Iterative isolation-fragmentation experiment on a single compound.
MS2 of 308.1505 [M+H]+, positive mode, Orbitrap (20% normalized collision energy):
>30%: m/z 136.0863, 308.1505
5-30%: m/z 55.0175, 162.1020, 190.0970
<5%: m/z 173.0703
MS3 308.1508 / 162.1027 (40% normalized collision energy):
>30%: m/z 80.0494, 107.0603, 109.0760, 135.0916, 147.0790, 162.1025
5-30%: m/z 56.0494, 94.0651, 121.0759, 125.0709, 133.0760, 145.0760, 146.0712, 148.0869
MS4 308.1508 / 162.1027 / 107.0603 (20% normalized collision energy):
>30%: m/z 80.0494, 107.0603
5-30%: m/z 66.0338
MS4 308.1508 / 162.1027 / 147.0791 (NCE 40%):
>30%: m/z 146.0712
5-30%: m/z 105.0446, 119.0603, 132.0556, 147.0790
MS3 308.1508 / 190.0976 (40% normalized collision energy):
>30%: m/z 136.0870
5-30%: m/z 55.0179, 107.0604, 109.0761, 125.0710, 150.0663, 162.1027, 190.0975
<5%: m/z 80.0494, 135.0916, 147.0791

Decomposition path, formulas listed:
C17H18N5O+, minus C8H6N2O gives C9H12N3+, minus C3H5N gives C6H7N2+
C17H18N5O+, minus C8H6N2O gives C9H12N3+, minus CH3 gives C8H9N3+
Which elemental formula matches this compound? C17H17N5O
Structure, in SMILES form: c1nc(C)c(N2CC(c3nc(-c4ccccc4)no3)C2)nc1C
